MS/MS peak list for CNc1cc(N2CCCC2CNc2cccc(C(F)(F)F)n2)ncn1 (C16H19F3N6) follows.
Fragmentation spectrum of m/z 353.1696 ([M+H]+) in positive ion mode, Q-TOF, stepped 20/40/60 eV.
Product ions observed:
| Ion m/z | norm. int. |
| ---: | ---: |
| 81.0446 | 99 |
| 108.0558 | 21 |
| 135.0673 | 30 |
| 137.0825 | 201 |
| 149.0844 | 65 |
| 150.0905 | 39 |
| 163.0983 | 171 |
| 164.1086 | 37 |
| 175.0482 | 28 |
| 191.1294 | 713 |
| 201.0629 | 23 |
| 229.0945 | 20 |
| 309.1326 | 25 |
| 353.1705 | 1000 |
CCS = 174.7
